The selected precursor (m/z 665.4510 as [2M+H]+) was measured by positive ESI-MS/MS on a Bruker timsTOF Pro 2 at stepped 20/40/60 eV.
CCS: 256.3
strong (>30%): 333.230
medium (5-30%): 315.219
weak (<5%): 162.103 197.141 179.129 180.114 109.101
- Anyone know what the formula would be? C18H28N4O2
- Give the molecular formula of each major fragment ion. 333.230 C18H29N4O2+; 315.219 C18H27N4O+; 162.103 C9H12N3+
- Count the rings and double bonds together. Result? 7
- Connectivity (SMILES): Cn1cnnc1C1CC(O)C(CNC(=O)C2(C3CCC3)CCC2)C1
